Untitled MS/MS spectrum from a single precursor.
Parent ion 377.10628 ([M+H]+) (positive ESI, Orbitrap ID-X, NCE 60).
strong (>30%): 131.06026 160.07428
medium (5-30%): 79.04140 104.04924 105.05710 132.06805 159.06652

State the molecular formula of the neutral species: C20H16N4O2S. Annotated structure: c1ccc(-c2cccc(S(=O)(=O)Nc3cc(-c4cccnc4)[nH]n3)c2)cc1.
